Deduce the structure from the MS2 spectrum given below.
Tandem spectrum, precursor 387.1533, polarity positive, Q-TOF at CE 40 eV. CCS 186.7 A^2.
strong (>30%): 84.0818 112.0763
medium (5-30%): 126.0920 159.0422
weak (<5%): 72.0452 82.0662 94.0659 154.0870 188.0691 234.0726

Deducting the [M+H]+ adduct from the precursor gives 387.1533 - 1.0073 = 386.1460 Da.
How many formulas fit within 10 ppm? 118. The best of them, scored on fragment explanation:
C13H19FN8O5 -0.6 ppm, 100%
C13H27N2O9P +1.6 ppm, 100%
C18H21F3N2O4 +1.8 ppm, 100%
C16H18N8O4 +2.4 ppm, 100%
C18H21F3N2O4 and C16H18N8O4 tie on the fragments. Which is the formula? C18H21F3N2O4 (+1.8 ppm, RDBE 8).
Major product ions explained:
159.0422 C8H6F3+, loss of C10H16N2O4
126.0920 C7H12NO+, loss of C11H10F3NO3
112.0763 C6H10NO+, loss of C12H12F3NO3
84.0818 C5H10N+, loss of C13H12F3NO4; tetrahydropyridinium (piperidine type)
Final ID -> CC(=O)N1CCC(C(=O)N(CC(=O)O)Cc2ccc(C(F)(F)F)cc2)CC1 | C18H21F3N2O4
